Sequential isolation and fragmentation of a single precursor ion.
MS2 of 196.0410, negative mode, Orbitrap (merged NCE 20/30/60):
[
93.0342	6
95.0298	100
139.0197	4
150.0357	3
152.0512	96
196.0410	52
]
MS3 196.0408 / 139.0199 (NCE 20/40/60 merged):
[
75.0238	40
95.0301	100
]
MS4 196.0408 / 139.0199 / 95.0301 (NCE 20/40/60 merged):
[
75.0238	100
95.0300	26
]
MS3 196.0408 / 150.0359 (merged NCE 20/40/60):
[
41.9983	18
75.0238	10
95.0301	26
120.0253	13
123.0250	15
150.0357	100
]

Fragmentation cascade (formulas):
C9H7FNO3-, minus C2H3NO gives C7H4FO2-, minus CO2 gives C6H4F-
C9H7FNO3-, minus CH2O2 gives C8H5FNO-
ADDUCT: [M-H]-
FORMULA: C9H8FNO3
SMILES: c1cc(C(=O)NCC(=O)O)ccc1F
NAME: p-Fluorohippuric acid
